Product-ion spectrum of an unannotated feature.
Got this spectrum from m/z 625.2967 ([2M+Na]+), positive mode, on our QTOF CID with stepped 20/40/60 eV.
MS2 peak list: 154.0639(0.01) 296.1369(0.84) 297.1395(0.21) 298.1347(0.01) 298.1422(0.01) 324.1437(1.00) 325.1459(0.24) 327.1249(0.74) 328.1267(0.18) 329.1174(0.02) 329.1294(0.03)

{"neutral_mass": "301.1539", "formula": "C15H19N5O2", "groups": "amide; benzene ring; morpholine", "smiles": "CCc1ccc(-c2nnn(CC(=O)N3CCOCC3)n2)cc1"}
